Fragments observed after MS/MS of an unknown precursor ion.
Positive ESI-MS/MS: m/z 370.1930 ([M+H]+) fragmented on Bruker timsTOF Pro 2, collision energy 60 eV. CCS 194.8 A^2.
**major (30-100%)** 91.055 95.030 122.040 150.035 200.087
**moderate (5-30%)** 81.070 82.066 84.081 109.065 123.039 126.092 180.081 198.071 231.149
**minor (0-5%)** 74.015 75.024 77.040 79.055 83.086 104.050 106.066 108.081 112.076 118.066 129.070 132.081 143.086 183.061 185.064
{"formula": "C21H24FN3O2", "smiles": "NC(=O)CC1CCN(C(C(=O)Nc2ccc(F)cc2)c2ccccc2)CC1"}
